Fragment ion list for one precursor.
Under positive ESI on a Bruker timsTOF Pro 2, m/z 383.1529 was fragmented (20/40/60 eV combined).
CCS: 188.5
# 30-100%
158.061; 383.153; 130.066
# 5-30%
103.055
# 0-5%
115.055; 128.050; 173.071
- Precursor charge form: [M+H]+
- Formula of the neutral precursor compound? C22H23ClN2O2
- Which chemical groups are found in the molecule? tertiary amine; benzene ring; pyridine; morpholine; aryl chloride
- Elucidated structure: CC1(C)COC(c2ccccc2Cl)CN1Cc1cc2ccccc2[nH]c1=O
- Identified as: 3-{[2-(2-chlorophenyl)-5,5-dimethylmorpholin-4-yl]methyl}-1,2-dihydroquinolin-2-one
